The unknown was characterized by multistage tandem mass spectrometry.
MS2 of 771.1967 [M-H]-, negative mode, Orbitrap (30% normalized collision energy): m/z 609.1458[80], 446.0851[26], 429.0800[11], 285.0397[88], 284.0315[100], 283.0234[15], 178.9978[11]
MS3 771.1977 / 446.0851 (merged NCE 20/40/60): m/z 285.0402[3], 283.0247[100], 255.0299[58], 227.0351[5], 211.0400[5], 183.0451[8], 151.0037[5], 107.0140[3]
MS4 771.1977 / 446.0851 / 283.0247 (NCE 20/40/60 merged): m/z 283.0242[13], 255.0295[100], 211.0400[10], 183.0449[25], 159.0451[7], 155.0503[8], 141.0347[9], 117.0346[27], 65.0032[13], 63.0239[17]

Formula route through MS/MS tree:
C33H39O21-, minus C12H21O10 gives C21H18O11-, minus C6H11O5 gives C15H7O6-
FORMULA: C33H40O21
NP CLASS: Shikimates and Phenylpropanoids / Flavonoids
SMILES: OC1C(CO)OC(OC2C(Oc3c(-c4ccc(O)cc4)oc4cc(OC5OC(CO)C(O)C(O)C5O)cc(O)c4c3=O)OC(CO)C(O)C2O)C(O)C1O
NAME: Kaempferol 3-sophoroside-7-glucoside
REPORTED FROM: Equisetum ramosissimum, Crocus sativus, Brassica napus, Equisetum hyemale and others
